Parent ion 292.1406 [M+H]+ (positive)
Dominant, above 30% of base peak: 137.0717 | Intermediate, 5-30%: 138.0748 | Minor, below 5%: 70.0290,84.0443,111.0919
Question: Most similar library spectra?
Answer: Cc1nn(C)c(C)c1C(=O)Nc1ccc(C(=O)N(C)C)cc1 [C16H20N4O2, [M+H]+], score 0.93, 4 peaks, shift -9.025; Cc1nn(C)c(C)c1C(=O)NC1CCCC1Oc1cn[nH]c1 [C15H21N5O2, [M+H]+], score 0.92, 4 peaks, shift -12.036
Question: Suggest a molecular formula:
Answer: C13H17N5O3
Question: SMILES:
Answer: Cc1nn(C)c(C)c1C(=O)N1CCOCC1c1ncon1
Question: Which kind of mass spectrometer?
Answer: Bruker timsTOF Pro 2
Question: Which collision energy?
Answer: 40 eV
Question: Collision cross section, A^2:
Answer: 167.3
